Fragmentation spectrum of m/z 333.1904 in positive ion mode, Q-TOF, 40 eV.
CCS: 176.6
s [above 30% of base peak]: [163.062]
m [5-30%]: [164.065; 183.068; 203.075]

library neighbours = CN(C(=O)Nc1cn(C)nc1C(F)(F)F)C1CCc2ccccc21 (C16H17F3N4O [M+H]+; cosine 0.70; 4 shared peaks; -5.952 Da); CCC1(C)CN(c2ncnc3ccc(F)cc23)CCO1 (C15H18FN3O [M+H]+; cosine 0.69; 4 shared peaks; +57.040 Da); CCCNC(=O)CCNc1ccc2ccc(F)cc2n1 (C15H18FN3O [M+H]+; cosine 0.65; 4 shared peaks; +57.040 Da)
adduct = [M+H]+
candidate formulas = C10H21FN10O2 (-0.5 ppm), C15H23F3N4O (+2.2 ppm), C17H29FO3S (+2.9 ppm), C14H28ClF3N2O (-3.3 ppm), C14H25FN4O4 (-8.6 ppm); 28 CHNOPSFCl formulas within 10 ppm
formula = C15H23F3N4O
fragments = 203.075 C7H9F2N4O+, 183.068 C7H8FN4O+
rdbe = 5
smiles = CC(C1CCCCC1)N(C)C(=O)Nc1cn(C)nc1C(F)(F)F
name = 1-(1-cyclohexylethyl)-1-methyl-3-[1-methyl-3-(trifluoromethyl)-1H-pyrazol-4-yl]urea
